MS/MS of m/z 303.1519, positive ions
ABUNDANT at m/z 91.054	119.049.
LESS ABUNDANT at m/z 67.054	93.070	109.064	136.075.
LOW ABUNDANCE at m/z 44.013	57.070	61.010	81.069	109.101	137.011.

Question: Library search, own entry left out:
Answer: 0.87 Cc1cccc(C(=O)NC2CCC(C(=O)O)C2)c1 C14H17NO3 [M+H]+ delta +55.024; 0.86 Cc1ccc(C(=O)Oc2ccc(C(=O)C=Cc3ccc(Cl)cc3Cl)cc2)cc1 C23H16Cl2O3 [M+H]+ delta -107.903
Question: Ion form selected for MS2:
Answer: [M+H]+
Question: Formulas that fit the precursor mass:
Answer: C9H18N8O4 (-1.6 ppm), C17H22N2OS (-2.2 ppm), C9H24ClFN6S (-3.1 ppm); 17 CHNOPSFCl formulas within 5 ppm
Question: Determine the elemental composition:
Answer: C17H22N2OS
Question: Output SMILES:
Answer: C1=C(CCNC(=S)NC(=O)c2ccccc2C)CCCC1
Question: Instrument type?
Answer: Orbitrap ID-X
Question: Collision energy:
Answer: NCE 60%
